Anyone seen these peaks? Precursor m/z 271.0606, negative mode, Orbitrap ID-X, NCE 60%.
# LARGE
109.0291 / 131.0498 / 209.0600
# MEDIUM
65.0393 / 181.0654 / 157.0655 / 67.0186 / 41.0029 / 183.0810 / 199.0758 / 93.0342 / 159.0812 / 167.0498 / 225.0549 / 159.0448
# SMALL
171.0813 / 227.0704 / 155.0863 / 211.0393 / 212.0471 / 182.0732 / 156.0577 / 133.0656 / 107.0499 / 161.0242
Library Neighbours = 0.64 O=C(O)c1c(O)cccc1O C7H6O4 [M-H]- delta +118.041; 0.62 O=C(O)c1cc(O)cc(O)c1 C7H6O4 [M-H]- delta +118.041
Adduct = [M-H]-
Formula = C15H12O5
Fragments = 209.0600 C14H9O2-; 199.0758 C13H11O2-; 183.0810 C13H11O-; 181.0654 C13H9O-; 131.0498 C9H7O-; 109.0291 C6H5O2-; 65.0393 C5H5-; 41.0029 C2HO-
Class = Organoheterocyclic compounds > Benzofurans > Benzofuranones
Groups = lactone; phenol; benzene ring
Smiles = Cc1cc(O)c2c(c1)C(=O)OC2c1c(O)cccc1O
